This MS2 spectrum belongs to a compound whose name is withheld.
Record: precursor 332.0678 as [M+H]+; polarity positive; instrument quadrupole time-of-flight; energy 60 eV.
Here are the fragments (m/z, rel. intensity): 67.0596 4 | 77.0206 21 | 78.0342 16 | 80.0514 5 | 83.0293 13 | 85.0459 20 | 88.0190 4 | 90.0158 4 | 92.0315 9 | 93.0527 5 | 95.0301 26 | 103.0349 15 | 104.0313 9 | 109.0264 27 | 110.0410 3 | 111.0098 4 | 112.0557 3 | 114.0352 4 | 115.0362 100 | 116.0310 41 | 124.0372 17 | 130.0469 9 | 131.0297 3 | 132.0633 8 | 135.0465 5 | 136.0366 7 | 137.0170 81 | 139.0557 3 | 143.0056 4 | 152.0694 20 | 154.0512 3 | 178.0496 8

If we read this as [M+H]+, the neutral should be 332.0678 - 1.0073 = 331.0605 Da.
Taking C13H12F3N3O2S from the 83 candidates at 10 ppm (+0.9 ppm error, RDBE 8).
MS2 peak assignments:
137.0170 C6H5N2S+, loss of C7H8F3NO2
124.0372 C4H5F3N+, loss of C9H8N2O2S
115.0362 C3H6F3O+, loss of C10H7N3OS
109.0264 C4H4F3+, loss of C9H9N3O2S
95.0301 C3H5F2O+, loss of C10H8FN3OS
78.0342 C5H4N+, loss of C8H9F3N2O2S
77.0206 C3H3F2+, loss of C10H10FN3O2S
Proposed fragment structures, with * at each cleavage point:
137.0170 *c1nc2cnccc2s1
Our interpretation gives 1-{[1,3]thiazolo[4,5-c]pyridine-2-carbonyl}-3-(trifluoromethyl)piperidin-3-ol (C13H12F3N3O2S): O=C(c1nc2cnccc2s1)N1CCCC(O)(C(F)(F)F)C1
